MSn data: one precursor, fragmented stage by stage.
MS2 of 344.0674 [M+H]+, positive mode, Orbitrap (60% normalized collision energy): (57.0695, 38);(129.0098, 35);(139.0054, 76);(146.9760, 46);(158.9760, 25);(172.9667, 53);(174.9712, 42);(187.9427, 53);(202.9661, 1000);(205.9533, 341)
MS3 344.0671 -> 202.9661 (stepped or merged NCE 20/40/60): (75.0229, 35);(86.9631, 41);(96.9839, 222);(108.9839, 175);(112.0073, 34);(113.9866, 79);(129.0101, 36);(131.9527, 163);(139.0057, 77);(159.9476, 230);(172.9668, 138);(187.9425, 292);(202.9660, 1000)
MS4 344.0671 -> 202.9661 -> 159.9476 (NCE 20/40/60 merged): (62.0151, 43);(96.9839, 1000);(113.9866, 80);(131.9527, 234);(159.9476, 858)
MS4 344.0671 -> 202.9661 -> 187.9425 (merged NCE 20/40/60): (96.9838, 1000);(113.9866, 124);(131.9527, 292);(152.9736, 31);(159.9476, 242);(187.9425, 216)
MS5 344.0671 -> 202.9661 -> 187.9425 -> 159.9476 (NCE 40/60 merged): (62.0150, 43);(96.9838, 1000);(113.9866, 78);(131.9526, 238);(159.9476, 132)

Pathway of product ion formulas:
C13H16Cl2N5O2+ -(C5H11N5)-> C8H5Cl2O2+ -(C2H3O)-> C6H2Cl2O+
C13H16Cl2N5O2+ -(C5H11N5)-> C8H5Cl2O2+ -(CH3)-> C7H2Cl2O2+ -(CO)-> C6H2Cl2O+
- Deduce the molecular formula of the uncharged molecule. C13H15Cl2N5O2
- Inferred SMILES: CCCCn1nnc(NC(=O)c2cc(Cl)cc(Cl)c2OC)n1
